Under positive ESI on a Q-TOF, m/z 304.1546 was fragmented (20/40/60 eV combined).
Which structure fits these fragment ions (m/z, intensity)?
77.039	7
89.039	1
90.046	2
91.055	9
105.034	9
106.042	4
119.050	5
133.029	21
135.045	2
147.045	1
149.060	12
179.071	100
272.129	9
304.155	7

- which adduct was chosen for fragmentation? [M+H]+
- Neutral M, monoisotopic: 303.1471
- Any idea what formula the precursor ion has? C17H22NO4+
- Fragment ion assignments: 272.129 C16H18NO3+; 179.071 C10H11O3+; 149.060 C9H9O2+; 133.029 C8H5O2+; 119.050 C8H7O+; 105.034 C7H5O+; 91.055 C7H7+; 77.039 C6H5+
- Can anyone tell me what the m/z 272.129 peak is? C16H18NO3+
- Which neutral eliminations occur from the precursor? CH4O (methanol) to 272.129
- Marker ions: 105.034 = benzoyl, 91.055 = benzyl/tropylium, 77.039 = phenyl
- What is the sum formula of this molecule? C17H21NO4
- RDBE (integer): 8
- Present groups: ester; amide; methoxy; benzene ring
- Connectivity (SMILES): COC(=O)c1cc(CNC(=O)CC2C=CCC2)ccc1OC
- Name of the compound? methyl 5-{[2-(cyclopent-2-en-1-yl)acetamido]methyl}-2-methoxybenzoate
